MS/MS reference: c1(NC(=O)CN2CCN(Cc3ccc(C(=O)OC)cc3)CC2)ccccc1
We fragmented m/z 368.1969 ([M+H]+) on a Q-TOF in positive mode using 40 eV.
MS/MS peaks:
mz:70.0652 int:0.14 | mz:97.0762 int:0.12 | mz:98.0840 int:0.12 | mz:99.0919 int:0.13 | mz:121.0650 int:0.22 | mz:149.0601 int:1.00 | mz:163.0755 int:0.06 | mz:204.1022 int:0.19 | mz:218.1185 int:0.03 | mz:247.1446 int:0.48
Collision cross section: 192.3
